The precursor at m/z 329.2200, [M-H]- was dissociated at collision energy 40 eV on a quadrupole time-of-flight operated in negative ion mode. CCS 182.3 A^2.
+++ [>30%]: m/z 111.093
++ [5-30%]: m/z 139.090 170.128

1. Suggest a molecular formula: C15H30N4O4
2. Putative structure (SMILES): CNC(=O)NCC1CCCCN1C(=O)NC(CCOC)COC
3. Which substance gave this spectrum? N-(1,4-dimethoxybutan-2-yl)-2-{[(methylcarbamoyl)amino]methyl}piperidine-1-carboxamide
